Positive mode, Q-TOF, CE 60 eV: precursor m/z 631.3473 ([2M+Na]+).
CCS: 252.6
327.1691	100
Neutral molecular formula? C17H24N2O3
